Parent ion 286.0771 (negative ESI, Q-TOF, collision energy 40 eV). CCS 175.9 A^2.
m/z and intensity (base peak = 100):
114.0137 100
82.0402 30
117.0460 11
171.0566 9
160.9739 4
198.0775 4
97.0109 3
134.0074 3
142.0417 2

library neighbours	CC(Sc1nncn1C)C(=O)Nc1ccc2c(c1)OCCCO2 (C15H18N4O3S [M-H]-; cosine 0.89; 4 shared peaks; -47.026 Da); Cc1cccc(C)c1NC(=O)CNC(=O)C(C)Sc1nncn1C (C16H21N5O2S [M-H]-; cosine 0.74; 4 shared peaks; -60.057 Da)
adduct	[M-H]-
candidate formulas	C14H19Cl2NO (0.0 ppm), C13H13N5OS (+1.0 ppm), C11H20Cl2FNO2 (-4.0 ppm), C10H11F2N5O3 (+4.8 ppm), C7H15F2N5O3S (-6.9 ppm); 34 CHNOPSFCl formulas within 10 ppm
formula	C13H13N5OS
groups	amide; nitrile; thioether; benzene ring
smiles	CC(Sc1nncn1C)C(=O)Nc1ccc(C#N)cc1
name	N-(4-cyanophenyl)-2-[(4-methyl-4H-1,2,4-triazol-3-yl)sulfanyl]propanamide
